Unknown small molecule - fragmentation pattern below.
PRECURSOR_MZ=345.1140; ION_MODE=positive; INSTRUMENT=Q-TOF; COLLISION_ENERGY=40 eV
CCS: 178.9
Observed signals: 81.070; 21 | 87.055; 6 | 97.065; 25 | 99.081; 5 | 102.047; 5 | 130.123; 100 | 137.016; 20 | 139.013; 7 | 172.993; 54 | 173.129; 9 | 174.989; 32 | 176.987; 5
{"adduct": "[M+H]+", "formula": "C16H22Cl2N2O2", "smiles": "CC(NC(=O)N(C)CC1CCCOC1)c1ccc(Cl)cc1Cl"}
